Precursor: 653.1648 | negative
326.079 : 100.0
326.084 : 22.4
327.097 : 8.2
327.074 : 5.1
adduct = [2M-H]-
formula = C11H16F3N3O3S
instrument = Bruker timsTOF Pro 2
collision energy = 20 eV
ccs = 224.0
